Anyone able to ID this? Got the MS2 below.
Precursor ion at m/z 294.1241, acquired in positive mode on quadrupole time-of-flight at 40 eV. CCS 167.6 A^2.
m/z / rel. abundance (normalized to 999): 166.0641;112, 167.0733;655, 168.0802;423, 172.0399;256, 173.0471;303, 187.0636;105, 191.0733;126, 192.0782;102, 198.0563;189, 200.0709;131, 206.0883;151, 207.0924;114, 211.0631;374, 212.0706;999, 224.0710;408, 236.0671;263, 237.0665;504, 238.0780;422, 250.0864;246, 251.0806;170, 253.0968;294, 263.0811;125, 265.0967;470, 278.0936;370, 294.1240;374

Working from [M+H]+: M = 294.1241 - 1.0073 = 293.1168 Da.
A 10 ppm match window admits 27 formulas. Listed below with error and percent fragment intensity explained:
C8H17FN7O2P +1.0 ppm, 83%
C17H15N3O2 +1.4 ppm, 89%
C12H16ClN7 +4.3 ppm, 84%
C10H12FN9O +6.6 ppm, 90%
Coverage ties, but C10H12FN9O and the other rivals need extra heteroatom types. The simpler C17H15N3O2 is right (+1.4 ppm; RDBE 12).
Fragment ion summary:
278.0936 C16H12N3O2+, loss of CH4
263.0811 C16H11N2O2+, loss of CH5N
200.0709 C12H10NO2+, loss of C5H6N2
198.0563 C12H8NO2+, loss of C5H8N2
173.0471 C10H7NO2+, loss of C7H9N2
172.0399 C10H6NO2+, loss of C7H10N2
166.0641 C12H8N+, loss of C5H8N2O2
Give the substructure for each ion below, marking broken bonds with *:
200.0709 *C=Cc1ccc2cc(C(=O)O)ccc2n1
198.0563 *C=Cc1ccc2cc(C(=O)O)ccc2n1
173.0471 *c1ccc2cc(C(=O)O)ccc2n1
172.0399 *c1ccc2cc(C(=O)O)ccc2n1
Answer: 2-[2-(1,3-dimethyl-1H-pyrazol-4-yl)ethenyl]quinoline-6-carboxylic acid; C17H15N3O2; Cc1nn(C)cc1C=Cc1ccc2cc(C(=O)O)ccc2n1
